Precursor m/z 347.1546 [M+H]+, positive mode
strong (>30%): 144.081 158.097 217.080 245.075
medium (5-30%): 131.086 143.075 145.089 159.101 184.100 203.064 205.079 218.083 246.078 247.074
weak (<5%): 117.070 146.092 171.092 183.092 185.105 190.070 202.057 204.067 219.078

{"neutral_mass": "346.1463", "formula": "C17H22N4O2S", "fragments": "245.075 C13H13N2OS+, 217.080 C12H13N2S+, 205.079 C11H13N2S+, 203.064 C11H11N2S+, 202.057 C11H10N2S+", "smiles": "Cc1ccc(-n2ccnc2SCC(=O)NCC(=O)NCC)c(C)c1", "instrument": "Bruker timsTOF Pro 2", "collision_energy": "40 eV", "ccs": "183.2"}
